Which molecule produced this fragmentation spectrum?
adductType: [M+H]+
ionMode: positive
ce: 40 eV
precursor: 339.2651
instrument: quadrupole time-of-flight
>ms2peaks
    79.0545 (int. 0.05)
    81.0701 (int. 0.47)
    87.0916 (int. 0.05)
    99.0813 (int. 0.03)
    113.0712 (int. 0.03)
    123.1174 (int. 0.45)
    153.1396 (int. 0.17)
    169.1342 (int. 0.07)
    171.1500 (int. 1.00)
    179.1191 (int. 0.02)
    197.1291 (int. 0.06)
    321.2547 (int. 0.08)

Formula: C19H34N2O3
Smiles: C1CN(C(=O)C(CC)C2(O)CCCCC2)CCN1C1CCCC1O
